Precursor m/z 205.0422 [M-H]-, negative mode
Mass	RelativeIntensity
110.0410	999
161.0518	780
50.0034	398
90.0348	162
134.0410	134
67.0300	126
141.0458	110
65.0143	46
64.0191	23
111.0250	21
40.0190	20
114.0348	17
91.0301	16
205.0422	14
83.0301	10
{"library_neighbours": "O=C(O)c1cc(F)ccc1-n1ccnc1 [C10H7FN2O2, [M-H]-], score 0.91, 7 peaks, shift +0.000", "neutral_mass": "206.0492", "formula": "C10H7FN2O2", "groups": "carboxylic acid, benzene ring, imidazole, aryl fluoride", "smiles": "O=C(O)c1cncn1-c1ccc(F)cc1", "name": "1-(4-fluorophenyl)-1H-imidazole-5-carboxylic acid", "instrument": "Orbitrap ID-X, MSn scans merged into one pseudo-MS2", "collision_energy": "stepped or merged NCE 15/20/40/60"}
